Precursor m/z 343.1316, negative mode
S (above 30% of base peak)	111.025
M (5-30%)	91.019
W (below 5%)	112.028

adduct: [M+HCOO]-
neutral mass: 298.1329
formula: C14H19FN2O4
smiles: O=C(NCCOc1cccc(F)c1)N1CCOC(CO)C1
instrument: Bruker timsTOF Pro 2
collision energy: 60 eV
ccs: 179.7
